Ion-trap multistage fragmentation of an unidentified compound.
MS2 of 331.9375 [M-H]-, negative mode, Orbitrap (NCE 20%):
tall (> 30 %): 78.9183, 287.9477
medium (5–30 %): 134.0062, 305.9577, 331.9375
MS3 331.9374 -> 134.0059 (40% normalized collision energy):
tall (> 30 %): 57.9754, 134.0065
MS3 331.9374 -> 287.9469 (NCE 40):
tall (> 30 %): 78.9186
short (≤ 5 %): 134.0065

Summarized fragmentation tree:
C14H7BrNO2S- -(CO2)-> C13H7BrNS-
Molecular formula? C14H8BrNO2S
Enter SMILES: O=C(O)c1ccc2nc(-c3ccccc3Br)sc2c1
Identify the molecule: 2-(2-bromophenyl)-1,3-benzothiazole-6-carboxylic acid
